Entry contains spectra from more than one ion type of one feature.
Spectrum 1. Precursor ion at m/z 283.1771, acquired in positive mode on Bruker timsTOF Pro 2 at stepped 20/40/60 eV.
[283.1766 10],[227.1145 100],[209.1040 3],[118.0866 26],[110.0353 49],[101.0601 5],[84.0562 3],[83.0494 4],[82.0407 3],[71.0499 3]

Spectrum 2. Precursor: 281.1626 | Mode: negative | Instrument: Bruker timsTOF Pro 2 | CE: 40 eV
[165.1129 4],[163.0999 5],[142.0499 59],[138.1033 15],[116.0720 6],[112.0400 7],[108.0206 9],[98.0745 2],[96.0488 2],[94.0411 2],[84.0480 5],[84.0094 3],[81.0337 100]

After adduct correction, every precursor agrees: 282.1698 from 283.1771 as [M+H]+; 282.1699 from 281.1626 as [M-H]-.
1. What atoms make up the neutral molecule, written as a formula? C13H22N4O3
2. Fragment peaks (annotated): from the [M+H]+ precursor, 227.1145 C9H15N4O3+; 118.0866 C5H12NO2+; 110.0353 C4H4N3O+; 101.0601 C5H9O2+; 83.0494 C5H7O+
3. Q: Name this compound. 3-(1-tert-butyl-1H-pyrazol-4-yl)-1-[3-(hydroxymethyl)oxolan-3-yl]urea
4. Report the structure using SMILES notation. CC(C)(C)n1cc(NC(=O)NC2(CO)CCOC2)cn1
